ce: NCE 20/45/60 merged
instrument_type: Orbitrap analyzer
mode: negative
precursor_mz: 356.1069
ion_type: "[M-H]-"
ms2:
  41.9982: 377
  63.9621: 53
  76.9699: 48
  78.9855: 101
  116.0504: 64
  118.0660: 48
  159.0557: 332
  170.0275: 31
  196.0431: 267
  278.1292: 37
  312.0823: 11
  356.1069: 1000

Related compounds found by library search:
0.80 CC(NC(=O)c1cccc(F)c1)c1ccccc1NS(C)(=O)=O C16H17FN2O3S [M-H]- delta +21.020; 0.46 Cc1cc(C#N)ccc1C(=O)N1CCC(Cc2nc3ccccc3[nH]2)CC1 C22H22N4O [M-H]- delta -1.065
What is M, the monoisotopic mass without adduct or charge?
357.1147
Candidate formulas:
C10H20F5N3O3S (-1.1 ppm), C18H19N3O3S (-1.5 ppm), C11H16FN9O2S (+2.8 ppm), C15H20FN3O4S (-4.7 ppm); 45 CHNOPSFCl formulas within 5 ppm
Formula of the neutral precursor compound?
C18H19N3O3S
MS2 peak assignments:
196.0431 C9H10NO2S-, 159.0557 C9H7N2O-, 41.9982 CNO-
Which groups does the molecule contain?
amide; aniline nitrogen; nitrile; sulfonamide; benzene ring
Enter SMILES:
CC(NC(=O)c1cccc(CC#N)c1)c1ccccc1NS(C)(=O)=O
